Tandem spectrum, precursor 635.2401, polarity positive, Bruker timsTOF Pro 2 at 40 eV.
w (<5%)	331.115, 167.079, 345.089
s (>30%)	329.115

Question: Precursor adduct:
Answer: [2M+Na]+
Question: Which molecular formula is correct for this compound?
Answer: C12H22N2O5S
Question: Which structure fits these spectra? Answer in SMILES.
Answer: CNC(=O)C1CN(S(=O)(=O)C2(COC)CC2C)CCO1
